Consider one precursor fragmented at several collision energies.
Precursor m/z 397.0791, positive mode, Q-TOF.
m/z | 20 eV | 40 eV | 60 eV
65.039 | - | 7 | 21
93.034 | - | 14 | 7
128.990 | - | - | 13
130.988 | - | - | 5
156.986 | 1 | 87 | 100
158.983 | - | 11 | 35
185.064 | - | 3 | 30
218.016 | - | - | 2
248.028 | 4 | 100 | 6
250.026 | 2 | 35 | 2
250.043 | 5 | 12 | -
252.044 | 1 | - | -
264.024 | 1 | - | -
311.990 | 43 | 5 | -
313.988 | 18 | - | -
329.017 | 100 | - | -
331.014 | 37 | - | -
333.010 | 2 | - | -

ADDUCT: [M+H]+
FORMULA: C18H18ClFN2O3S
SMILES: O=C(Nc1ccc(S(=O)(=O)NC2CCCC2)cc1)c1ccc(Cl)cc1F
